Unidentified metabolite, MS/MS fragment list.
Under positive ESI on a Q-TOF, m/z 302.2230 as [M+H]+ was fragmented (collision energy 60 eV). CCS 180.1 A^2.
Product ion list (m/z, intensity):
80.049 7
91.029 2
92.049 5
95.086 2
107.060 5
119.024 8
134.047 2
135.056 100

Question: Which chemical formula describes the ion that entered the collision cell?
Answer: C18H28N3O+
Question: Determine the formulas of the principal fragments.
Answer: 135.056 C7H7N2O+, 119.024 C6H3N2O+, 107.060 C6H7N2+, 92.049 C6H6N+, 80.049 C5H6N+
Question: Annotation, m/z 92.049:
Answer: C6H6N+
Question: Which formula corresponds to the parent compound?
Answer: C18H27N3O
Question: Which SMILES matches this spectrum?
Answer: Cc1ccc(NC(=O)N2CCC(C)C3(CCCCC3)C2)cn1
